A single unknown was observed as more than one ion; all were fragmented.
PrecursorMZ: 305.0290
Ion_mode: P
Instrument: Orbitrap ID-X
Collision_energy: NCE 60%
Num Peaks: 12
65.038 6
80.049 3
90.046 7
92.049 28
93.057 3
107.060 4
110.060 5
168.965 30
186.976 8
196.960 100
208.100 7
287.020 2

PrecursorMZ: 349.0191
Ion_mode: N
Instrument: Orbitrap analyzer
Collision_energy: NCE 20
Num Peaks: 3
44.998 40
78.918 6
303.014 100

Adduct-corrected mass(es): 304.0217 from 305.0290 as [M+H]+, 304.0209 from 349.0191 as [M+HCOO]-.
Q: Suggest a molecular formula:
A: C14H13BrN2O
Q: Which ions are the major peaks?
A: from the [M+H]+ precursor, 208.100 C14H12N2+, 196.960 C8H6BrO+, 168.965 C7H6Br+, 92.049 C6H6N+, 90.046 C7H6+
Q: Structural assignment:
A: Cc1ccc(C(=O)NCc2cccnc2)cc1Br
